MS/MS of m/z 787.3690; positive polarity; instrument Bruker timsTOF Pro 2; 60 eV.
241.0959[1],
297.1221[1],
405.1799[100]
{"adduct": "[2M+Na]+", "formula": "C22H26N2O4", "smiles": "C1CN(c2cccc3c2CCN(CC(O)COc2ccccc2C)C3)C(=O)O1"}
